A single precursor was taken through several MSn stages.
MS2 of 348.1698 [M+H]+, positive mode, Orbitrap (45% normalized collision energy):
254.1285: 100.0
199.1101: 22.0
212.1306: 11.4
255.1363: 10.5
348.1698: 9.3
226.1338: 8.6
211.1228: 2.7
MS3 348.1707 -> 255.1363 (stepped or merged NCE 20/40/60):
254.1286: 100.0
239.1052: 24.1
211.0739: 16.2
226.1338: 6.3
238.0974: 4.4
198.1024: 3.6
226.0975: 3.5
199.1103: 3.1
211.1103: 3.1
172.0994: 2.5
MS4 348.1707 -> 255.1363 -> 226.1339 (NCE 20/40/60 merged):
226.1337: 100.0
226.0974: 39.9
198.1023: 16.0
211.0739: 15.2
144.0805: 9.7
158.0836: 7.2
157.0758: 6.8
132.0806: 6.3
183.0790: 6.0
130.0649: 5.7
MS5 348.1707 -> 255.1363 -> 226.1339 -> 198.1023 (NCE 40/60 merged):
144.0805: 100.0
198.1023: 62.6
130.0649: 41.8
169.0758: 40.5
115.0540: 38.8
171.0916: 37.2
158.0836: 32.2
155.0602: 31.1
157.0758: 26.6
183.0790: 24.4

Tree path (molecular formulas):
C21H22N3O2+ -(C6H5O)-> C15H17N3O+ -(CHO)-> C14H16N3+ -(C2H4)-> C12H12N3+
Question: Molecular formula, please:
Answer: C21H21N3O2
Question: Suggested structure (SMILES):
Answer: CC(Oc1ccccc1)C(=O)Nc1cccc(-c2cnc3n2CCC3)c1
